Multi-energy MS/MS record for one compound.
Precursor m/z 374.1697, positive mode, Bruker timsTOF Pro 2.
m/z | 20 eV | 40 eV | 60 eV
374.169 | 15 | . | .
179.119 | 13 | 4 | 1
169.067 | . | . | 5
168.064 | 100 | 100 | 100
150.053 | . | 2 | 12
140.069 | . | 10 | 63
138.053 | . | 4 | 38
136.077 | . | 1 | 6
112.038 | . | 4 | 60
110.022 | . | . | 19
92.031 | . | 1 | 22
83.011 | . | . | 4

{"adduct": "[M+H]+", "fragments": "168.064 C6H9F3NO+, 150.053 C6H7F3N+, 140.069 C5H9F3N+, 138.053 C5H7F3N+, 112.038 C3H5F3N+, 110.022 C3H3F3N+, 92.031 C3H4F2N+", "formula": "C17H22F3N3O3", "smiles": "O=C(C1COCCN1CC(F)(F)F)N1CCN(c2ccc(O)cc2)CC1", "name": "4-{4-[4-(2,2,2-trifluoroethyl)morpholine-3-carbonyl]piperazin-1-yl}phenol"}
